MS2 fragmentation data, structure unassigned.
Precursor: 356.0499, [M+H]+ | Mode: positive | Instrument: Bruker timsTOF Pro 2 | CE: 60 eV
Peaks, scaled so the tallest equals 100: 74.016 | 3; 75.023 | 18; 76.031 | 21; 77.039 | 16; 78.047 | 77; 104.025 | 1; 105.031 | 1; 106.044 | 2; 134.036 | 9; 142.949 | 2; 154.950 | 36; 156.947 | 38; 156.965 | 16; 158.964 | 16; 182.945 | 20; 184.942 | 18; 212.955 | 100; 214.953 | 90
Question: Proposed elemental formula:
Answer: C15H18BrNO4
Question: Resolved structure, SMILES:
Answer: Brc1cc2c(cc1CN1CCOC3CCOCC31)OCO2
